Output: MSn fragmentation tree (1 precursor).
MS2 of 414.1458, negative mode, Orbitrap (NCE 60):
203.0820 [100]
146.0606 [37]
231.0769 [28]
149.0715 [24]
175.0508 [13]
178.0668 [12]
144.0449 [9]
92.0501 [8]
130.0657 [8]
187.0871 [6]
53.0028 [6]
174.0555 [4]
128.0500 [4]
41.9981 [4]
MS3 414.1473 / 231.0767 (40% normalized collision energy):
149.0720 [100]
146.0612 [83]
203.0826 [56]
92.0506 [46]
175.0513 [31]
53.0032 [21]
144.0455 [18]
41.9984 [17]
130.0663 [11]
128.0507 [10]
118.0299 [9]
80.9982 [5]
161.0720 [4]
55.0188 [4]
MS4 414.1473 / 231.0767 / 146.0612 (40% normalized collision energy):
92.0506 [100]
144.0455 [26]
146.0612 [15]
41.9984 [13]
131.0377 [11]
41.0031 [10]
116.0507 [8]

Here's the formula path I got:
C21H21FN3O5-, minus C9H10FNO2 gives C12H11N2O3-, minus C3H3NO2 gives C9H8NO-
Which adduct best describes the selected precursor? [M+HCOO]-
Give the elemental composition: C20H20FN3O3
Which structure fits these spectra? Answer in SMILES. C1C(C(=O)Nc2cccc(C(=O)NC)c2)CC(=O)N1c1ccc(F)c(C)c1
